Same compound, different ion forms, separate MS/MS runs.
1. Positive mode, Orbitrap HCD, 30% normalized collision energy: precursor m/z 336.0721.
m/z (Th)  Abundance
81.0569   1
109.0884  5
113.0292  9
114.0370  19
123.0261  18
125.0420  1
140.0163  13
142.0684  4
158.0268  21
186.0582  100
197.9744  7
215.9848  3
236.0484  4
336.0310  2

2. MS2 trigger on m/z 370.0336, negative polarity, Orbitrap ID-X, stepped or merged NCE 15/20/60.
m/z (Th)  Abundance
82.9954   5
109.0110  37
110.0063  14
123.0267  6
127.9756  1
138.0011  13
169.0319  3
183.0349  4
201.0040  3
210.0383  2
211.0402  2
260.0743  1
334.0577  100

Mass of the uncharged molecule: 335.0648 from 336.0721 as [M+H]+, 335.0642 from 370.0336 as [M+Cl]-.
- Write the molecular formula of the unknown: C16H17NO3S2
- Major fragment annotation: from the [M+H]+ precursor, 186.0582 C8H12NO2S+, 158.0268 C6H8NO2S+, 140.0163 C6H6NOS+, 123.0261 C7H7S+, 114.0370 C5H8NS+
- Any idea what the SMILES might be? CCOC(=O)c1sc(NC(=O)CSc2ccccc2)cc1C
